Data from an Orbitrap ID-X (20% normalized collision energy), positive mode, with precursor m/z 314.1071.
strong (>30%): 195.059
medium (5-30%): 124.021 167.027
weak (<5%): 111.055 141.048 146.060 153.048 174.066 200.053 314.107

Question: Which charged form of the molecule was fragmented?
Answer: [M+H]+
Question: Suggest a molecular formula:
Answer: C15H15N5OS
Question: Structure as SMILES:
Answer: n1(CCC(=O)NN=C(C)c2cccs2)nnc2ccccc21
